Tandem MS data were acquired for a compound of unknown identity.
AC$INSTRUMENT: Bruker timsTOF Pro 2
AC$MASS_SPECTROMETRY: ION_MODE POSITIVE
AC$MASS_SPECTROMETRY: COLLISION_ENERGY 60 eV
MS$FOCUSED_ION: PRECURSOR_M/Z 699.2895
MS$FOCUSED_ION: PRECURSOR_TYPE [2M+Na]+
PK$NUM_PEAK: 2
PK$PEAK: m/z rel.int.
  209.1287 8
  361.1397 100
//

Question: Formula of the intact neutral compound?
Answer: C17H18N6O2
Question: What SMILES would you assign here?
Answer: COC1CC(c2ncn[nH]2)N(C(=O)c2ccn(-c3ccccc3)n2)C1
